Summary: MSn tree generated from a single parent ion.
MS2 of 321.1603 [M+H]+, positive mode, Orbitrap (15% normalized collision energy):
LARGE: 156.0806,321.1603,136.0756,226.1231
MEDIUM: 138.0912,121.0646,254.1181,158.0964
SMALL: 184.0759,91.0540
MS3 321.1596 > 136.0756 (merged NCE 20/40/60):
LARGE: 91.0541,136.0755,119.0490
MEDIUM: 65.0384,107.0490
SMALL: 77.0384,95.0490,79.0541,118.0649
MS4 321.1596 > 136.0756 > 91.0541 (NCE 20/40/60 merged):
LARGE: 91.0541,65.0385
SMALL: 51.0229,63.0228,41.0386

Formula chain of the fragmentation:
C20H21N2O2+ -(C12H11NO)-> C8H10NO+ -(CH3NO)-> C7H7+
{"formula": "C20H20N2O2", "smiles": "O=C(NCCc1ccc(O)cc1)C(c1ccccc1)n1cccc1"}
